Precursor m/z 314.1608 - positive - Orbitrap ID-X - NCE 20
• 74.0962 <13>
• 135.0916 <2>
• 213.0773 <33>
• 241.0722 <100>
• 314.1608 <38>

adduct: [M+H]+
candidate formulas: C13H23ClF3N3 (+0.8 ppm), C16H19N5O2 (-1.1 ppm), C8H21ClFN9O (-2.0 ppm), C11H19F4N5O (+3.0 ppm), C11H22F3N5S (-4.1 ppm); 13 CHNOPSFCl formulas within 5 ppm
formula: C16H19N5O2
fragments: 241.0722 C12H9N4O2+, 213.0773 C11H9N4O+, 74.0962 C4H12N+
neutral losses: C4H11N (diethylamine) to 241.0722
rdbe: 10
smiles: CCN(CC)C(=O)Cn1c(=O)c2nnc(C)n2c2ccccc21
